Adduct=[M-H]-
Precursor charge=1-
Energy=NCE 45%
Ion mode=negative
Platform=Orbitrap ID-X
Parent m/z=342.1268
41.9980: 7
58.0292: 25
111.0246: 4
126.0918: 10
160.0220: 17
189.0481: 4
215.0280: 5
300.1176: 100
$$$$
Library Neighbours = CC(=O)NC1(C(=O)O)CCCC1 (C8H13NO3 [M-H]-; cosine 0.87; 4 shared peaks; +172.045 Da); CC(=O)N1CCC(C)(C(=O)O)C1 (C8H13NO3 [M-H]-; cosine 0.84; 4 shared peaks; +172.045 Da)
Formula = C18H21N3O2S
Neutral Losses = C2H2O (ketene) to 300.1176
Diagnostic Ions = 41.9980 = cyanate
Groups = amide; pyridine; piperidine; thiophene
Smiles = CC(=O)N1CCC(C(=O)NCc2ccnc(-c3cccs3)c2)CC1
